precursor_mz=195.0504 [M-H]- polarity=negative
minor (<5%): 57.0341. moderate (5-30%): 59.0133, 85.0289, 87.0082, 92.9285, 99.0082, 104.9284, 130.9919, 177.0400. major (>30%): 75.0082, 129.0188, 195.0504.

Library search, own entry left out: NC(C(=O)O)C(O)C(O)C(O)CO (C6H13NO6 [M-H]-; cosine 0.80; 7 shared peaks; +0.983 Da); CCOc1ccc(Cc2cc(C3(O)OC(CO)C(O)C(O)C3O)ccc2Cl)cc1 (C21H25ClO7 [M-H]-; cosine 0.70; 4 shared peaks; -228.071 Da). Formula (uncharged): C6H12O7. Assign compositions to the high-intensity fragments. 129.0188 C5H5O4-; 99.0082 C4H3O3-; 87.0082 C3H3O3-; 75.0082 C2H3O3-; 59.0133 C2H3O2-. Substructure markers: 59.0133 = acetate or sugar cross-ring ion. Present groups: carboxylic acid; alcohol. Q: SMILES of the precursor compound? O=C(O)C(O)C(O)C(O)C(O)CO. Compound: gluconic acid. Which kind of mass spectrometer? Orbitrap ID-X. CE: 20% (normalized).
